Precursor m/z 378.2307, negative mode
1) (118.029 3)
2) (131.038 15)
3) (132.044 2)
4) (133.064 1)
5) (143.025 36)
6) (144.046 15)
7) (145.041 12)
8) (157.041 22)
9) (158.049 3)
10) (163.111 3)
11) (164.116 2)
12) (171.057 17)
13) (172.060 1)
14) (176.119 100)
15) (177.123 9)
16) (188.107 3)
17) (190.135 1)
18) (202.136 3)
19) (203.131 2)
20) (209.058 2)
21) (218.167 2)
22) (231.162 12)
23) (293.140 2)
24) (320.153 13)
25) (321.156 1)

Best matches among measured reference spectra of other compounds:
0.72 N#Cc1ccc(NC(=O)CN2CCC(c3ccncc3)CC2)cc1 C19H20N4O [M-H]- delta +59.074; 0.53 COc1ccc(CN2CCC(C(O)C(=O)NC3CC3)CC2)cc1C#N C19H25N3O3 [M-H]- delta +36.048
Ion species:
[M-H]-
Which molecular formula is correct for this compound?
C22H29N5O
Product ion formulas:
320.153 C18H18N5O-, 231.162 C13H19N4-, 176.119 C10H14N3-, 171.057 C10H7N2O-, 157.041 C9H5N2O-, 145.041 C8H5N2O-, 144.046 C9H6NO-, 143.025 C8H3N2O-
Unsaturation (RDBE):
11
SMILES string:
COc1ccc(CN2CCCC(c3n[nH]c(C4CCCCC4)n3)C2)cc1C#N
MS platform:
Bruker timsTOF Pro 2
Collision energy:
60 eV
CCS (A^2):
202.0
